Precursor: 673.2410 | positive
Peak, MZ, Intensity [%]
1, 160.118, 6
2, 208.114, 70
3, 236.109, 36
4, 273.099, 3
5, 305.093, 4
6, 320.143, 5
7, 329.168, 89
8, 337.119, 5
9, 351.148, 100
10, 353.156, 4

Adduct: [2M+H]+
Formula: C16H18ClFN4O
Rdbe: 9
Instrument: Bruker timsTOF Pro 2
Collision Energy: 20/40/60 eV combined
